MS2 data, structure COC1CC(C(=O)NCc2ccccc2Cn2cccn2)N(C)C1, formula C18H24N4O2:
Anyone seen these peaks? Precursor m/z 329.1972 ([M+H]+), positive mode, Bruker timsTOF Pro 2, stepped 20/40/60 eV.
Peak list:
- MINOR (below 5%): 67.0418
- MODERATE (5-30%): 261.1601
- MAJOR (above 30% of base peak): 82.0652; 114.0916; 329.1978
Ion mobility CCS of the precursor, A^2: 175.0
